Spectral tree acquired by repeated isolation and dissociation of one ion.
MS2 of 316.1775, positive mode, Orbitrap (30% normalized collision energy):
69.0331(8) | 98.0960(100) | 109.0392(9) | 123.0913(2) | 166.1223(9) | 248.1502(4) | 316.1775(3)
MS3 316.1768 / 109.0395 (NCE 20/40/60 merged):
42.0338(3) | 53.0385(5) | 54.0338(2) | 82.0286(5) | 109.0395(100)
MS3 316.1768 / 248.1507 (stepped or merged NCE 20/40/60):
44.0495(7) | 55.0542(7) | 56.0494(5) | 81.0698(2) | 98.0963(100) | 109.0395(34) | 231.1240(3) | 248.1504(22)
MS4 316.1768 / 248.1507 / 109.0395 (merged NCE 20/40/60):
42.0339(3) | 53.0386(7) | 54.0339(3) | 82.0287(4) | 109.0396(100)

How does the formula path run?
C16H22N5O2+, minus C11H17N3O gives C5H5N2O+
C16H22N5O2+, minus C4H4O gives C12H18N5O+, minus C7H13N3 gives C5H5N2O+
Precursor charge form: [M+H]+. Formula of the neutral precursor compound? C16H21N5O2. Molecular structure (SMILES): Cn1cc(-c2nc(C3CCCCCN3C(=O)C3CC3)no2)cn1.
